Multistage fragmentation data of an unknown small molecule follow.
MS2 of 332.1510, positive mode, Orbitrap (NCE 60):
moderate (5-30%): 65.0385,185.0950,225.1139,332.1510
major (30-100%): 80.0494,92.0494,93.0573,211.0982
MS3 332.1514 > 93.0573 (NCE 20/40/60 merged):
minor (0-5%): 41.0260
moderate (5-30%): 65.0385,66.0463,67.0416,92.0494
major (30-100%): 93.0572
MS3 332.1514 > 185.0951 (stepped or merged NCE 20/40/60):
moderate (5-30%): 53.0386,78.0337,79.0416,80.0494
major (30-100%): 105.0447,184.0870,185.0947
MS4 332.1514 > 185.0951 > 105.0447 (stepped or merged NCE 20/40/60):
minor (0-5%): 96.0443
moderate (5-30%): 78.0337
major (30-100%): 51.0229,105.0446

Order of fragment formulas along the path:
C19H18N5O+ -(C13H11N4O)-> C6H7N+
Question: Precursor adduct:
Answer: [M+H]+
Question: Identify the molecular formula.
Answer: C19H17N5O
Question: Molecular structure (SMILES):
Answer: Cc1nc(-c2cccnc2)nc2c1CCC(=O)N2Cc1ccncc1
Question: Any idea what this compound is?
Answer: 4-METHYL-2-(PYRIDIN-3-YL)-8-[(PYRIDIN-4-YL)METHYL]-5H,6H,7H,8H-PYRIDO[2,3-D]PYRIMIDIN-7-ONE
